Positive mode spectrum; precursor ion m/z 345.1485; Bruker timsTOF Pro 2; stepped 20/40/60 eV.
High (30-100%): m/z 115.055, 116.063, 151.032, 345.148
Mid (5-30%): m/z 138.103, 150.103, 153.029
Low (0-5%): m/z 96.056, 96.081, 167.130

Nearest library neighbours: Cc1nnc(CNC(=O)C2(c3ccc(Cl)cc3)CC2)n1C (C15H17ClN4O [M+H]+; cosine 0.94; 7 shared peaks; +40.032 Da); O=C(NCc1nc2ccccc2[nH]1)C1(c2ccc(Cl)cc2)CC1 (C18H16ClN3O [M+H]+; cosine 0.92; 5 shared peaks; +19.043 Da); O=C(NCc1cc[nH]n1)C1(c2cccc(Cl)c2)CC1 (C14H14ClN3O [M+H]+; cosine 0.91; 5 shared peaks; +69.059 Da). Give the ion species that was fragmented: [M+H]+. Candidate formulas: C18H21ClN4O (+2.4 ppm), C11H23F2N4O4P (-3.7 ppm), C15H24F4O2S (-6.1 ppm), C16H25O6P (+6.8 ppm), C12H26Cl2N4O3 (+8.8 ppm); 69 CHNOPSFCl formulas within 10 ppm. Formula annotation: C18H21ClN4O. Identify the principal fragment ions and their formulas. 151.032 C9H8Cl+, 150.103 C8H12N3+, 138.103 C7H12N3+, 116.063 C9H8+, 115.055 C9H7+, 96.056 C4H6N3+. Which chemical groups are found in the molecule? amide; benzene ring; aryl chloride. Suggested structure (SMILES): O=C(NCc1nnc2n1CCCCC2)C1(c2cccc(Cl)c2)CC1. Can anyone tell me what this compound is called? 1-(3-chlorophenyl)-N-({5H,6H,7H,8H,9H-[1,2,4]triazolo[4,3-a]azepin-3-yl}methyl)cyclopropane-1-carboxamide.
